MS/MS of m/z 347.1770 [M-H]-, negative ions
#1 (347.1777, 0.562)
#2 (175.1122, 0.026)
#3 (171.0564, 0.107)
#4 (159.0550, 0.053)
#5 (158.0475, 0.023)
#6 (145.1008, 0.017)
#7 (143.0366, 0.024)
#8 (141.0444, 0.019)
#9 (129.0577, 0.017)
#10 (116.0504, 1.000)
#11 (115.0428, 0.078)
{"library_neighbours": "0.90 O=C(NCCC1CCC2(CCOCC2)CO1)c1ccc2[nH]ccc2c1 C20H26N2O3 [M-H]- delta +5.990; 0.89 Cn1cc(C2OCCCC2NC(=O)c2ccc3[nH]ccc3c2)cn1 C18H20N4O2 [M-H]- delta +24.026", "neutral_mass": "348.1838", "candidate_formulas": "C16H29ClF4O (-0.1 ppm), C22H24N2O2 (+1.4 ppm), C14H28N4O4S (+3.3 ppm), C17H24F4N2O (+5.2 ppm), C19H28N2O2S (-8.3 ppm); 41 CHNOPSFCl formulas within 10 ppm", "formula": "C22H24N2O2", "fragments": "171.0564 C10H7N2O-; 159.0550 C9H7N2O-; 116.0504 C8H6N-; 115.0428 C8H5N-", "smiles": "Cc1ccc(C2OCCCC2CNC(=O)c2ccc(CC#N)cc2)cc1", "instrument": "Bruker timsTOF Pro 2", "collision_energy": "40 eV", "ccs": "190.3"}
